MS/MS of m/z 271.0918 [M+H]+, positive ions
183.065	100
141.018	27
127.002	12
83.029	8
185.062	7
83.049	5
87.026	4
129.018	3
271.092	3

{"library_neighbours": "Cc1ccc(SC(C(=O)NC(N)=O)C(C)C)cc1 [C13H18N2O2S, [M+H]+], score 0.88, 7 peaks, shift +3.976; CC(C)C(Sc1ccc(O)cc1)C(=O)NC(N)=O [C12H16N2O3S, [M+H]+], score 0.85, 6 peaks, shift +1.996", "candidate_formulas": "C12H15FN2O2S (+2.6 ppm), C11H17ClF2O3 (+4.1 ppm), C17H12F2O (-4.1 ppm), C12H18N2OS2 (-5.7 ppm), C9H13F3N2O4 (+6.6 ppm); 29 CHNOPSFCl formulas within 10 ppm", "formula": "C12H15FN2O2S", "fragments": "183.065 C10H12FS+; 141.018 C7H6FS+; 127.002 C6H4FS+; 87.026 C4H7S+; 83.049 C5H7O+", "groups": "amide, imide, urea, thioether, benzene ring, aryl fluoride", "smiles": "O=C(NC(N)=O)C(Sc1ccccc1F)C(C)C", "name": "{2-[(2-fluorophenyl)sulfanyl]-3-methylbutanoyl}urea", "instrument": "Bruker timsTOF Pro 2", "collision_energy": "stepped 20/40/60 eV", "ccs": "156.2"}
